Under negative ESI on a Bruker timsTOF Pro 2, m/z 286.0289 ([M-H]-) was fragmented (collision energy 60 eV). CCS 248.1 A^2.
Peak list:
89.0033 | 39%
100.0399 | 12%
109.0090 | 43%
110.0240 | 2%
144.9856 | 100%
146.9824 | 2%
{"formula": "C12H11ClFNO4", "fragments": "109.0090 C6H2FO-, 100.0399 C4H6NO2-, 89.0033 C6HO-", "smiles": "O=C(COc1ccc(F)cc1Cl)NC1(C(=O)O)CC1"}
